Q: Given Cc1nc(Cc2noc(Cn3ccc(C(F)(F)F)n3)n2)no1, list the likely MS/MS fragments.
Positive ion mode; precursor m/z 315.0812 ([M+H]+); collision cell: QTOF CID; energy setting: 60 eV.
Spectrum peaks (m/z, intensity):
| Mass | Abund | ion |
| :--- | :--- | :--- |
| 68.995 | 28 | CF3+ |
| 75.004 | 40 |  |
| 79.029 | 43 | C4H3N2+ |
| 99.036 | 54 | C4H4FN2+ |
| 101.020 | 87 |  |
| 102.015 | 42 | C4H2F2N+ |
| 129.026 | 38 | C5H3F2N2+ |
| 149.033 | 100 | C5H4F3N2+ |
CCS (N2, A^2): 158.2
